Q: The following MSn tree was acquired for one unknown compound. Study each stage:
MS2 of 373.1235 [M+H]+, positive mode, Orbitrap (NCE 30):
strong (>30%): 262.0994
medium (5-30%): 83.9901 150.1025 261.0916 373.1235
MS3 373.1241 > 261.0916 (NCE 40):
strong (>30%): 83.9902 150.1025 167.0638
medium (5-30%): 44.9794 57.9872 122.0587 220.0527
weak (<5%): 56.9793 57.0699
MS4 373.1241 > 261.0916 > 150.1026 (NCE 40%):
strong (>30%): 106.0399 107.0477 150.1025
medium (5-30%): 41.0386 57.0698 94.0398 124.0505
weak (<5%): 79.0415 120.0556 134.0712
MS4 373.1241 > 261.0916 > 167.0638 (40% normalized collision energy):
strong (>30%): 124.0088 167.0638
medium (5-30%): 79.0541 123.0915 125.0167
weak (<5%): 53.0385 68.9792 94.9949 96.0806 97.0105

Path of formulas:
C17H18FN6OS+ -(C6H5FO)-> C11H13N6S+
formula: C17H17FN6OS
smiles: CC(C)Cc1cc(-c2nn3c(COc4ccc(F)cc4)nnc3s2)n[nH]1
